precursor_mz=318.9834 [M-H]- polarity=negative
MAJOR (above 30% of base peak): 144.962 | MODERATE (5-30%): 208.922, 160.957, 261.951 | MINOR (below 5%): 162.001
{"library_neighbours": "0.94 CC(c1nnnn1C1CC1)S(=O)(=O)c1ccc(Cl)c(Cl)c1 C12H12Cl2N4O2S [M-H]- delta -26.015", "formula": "C10H10Cl2N4O2S", "fragments": "208.922 C6H3Cl2O2S-, 144.962 C6H3Cl2-", "smiles": "CC(c1nnnn1C)S(=O)(=O)c1ccc(Cl)c(Cl)c1", "instrument": "Bruker timsTOF Pro 2", "collision_energy": "40 eV", "ccs": "163.1"}
